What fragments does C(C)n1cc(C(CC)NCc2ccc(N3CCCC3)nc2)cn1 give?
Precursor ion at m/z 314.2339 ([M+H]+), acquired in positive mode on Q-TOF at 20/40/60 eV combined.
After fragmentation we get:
MID (5-30%):
107.061 [C6H7N2+], 134.097 [C9H12N+], 147.093 [C9H11N2+], 149.108 [C9H13N2+], 152.119 [C8H14N3+], 161.108 [C10H13N2+]
HIGH (above 30% of base peak):
163.124 [C10H15N2+], 314.234 [C18H28N5+]
Ion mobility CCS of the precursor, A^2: 176.8
